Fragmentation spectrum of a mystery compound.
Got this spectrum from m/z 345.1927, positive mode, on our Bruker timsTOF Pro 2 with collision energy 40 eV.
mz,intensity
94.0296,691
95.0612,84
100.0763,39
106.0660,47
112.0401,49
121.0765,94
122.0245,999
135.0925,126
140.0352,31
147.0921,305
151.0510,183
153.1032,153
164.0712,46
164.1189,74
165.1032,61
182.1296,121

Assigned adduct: [M+H]+. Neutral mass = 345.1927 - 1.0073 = 344.1854 Da.
Searched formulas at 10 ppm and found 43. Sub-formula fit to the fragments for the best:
C15H25FN4O4 -1.6 ppm, 100%
C18H24N4O3 +1.7 ppm, 100%
C12H25N8O2P +4.7 ppm, 99%
C11H21FN10O2 +6.2 ppm, 99%
C15H28N4O3S -8.1 ppm, 100%
Parsimony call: C18H24N4O3 (+1.7 ppm, RDBE 9) beats C15H25FN4O4, which covers the fragments equally but needs more heteroatom kinds.
Candidate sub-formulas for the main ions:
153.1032 C8H13N2O+, loss of C10H12N2O2
151.0510 C7H7N2O2+, loss of C11H18N2O
147.0921 C9H11N2+, loss of C9H14N2O3
122.0245 C6H4NO2+, loss of C12H21N3O
94.0296 C5H4NO+, loss of C13H21N3O2
Bond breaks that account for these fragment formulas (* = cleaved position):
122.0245 *Oc1ccc(C(*)=O)nc1
94.0296 *Oc1ccc(*)nc1
The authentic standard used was [(3S,4R)-4-(1-methyl-1H-pyrazol-4-yl)-1-[5-(propan-2-yloxy)pyridine-2-carbonyl]pyrrolidin-3-yl]methanol, C18H24N4O3, SMILES CC(C)Oc1ccc(C(=O)N2CC(CO)C(c3cnn(C)c3)C2)nc1.
